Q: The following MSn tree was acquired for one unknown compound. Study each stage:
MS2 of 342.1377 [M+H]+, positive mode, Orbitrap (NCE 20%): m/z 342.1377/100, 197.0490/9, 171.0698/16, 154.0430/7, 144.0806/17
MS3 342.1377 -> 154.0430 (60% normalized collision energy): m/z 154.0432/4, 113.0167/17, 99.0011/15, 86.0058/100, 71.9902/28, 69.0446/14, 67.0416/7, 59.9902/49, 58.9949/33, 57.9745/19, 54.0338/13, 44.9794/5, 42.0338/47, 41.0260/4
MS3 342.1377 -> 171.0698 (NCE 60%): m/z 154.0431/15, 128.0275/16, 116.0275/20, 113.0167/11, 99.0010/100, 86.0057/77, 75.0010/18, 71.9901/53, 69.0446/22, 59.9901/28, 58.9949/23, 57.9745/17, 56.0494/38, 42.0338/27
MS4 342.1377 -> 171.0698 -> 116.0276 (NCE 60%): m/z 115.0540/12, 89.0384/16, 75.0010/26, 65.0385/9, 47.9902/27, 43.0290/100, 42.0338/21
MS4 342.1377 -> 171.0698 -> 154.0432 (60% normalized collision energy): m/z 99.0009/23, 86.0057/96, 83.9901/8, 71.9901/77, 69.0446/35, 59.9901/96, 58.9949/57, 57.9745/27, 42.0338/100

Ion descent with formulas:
C17H20N5OS+ -(C11H12N2O)-> C6H8N3S+
C17H20N5OS+ -(C11H9NO)-> C6H11N4S+ -(C3H5N)-> C3H6N3S+
C17H20N5OS+ -(C11H9NO)-> C6H11N4S+ -(H3N)-> C6H8N3S+
Q: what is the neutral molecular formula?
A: C17H19N5OS
Q: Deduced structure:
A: c1ccc2c(CC(=O)NC3CN(c4nnc(C)s4)C3)cn(C)c2c1
